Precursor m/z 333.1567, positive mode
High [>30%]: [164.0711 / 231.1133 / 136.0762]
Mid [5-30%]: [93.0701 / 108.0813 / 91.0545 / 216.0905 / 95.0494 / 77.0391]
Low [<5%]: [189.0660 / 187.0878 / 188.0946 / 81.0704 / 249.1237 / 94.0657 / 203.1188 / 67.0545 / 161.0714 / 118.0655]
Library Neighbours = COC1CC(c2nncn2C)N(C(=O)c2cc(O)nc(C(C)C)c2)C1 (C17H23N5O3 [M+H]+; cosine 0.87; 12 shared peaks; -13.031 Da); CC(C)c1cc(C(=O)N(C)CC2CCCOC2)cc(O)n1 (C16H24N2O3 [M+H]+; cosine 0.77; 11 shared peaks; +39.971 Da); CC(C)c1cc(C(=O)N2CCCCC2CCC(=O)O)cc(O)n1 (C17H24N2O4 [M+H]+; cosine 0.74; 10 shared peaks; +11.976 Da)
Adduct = [M+H]+
Candidate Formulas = C16H20N4O4 (+2.9 ppm), C14H25FN4S2 (-3.1 ppm), C11H18F2N8O2 (-8.0 ppm); 47 CHNOPSFCl formulas within 10 ppm
Formula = C16H20N4O4
Fragments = 231.1133 C13H15N2O2+, 216.0905 C12H12N2O2+, 164.0711 C9H10NO2+, 136.0762 C8H10NO+, 108.0813 C7H10N+
Smiles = Cc1noc(C2CC(O)CN2C(=O)c2cc(O)nc(C(C)C)c2)n1
Instrument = Bruker timsTOF Pro 2
Collision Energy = 40 eV
Ccs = 178.6
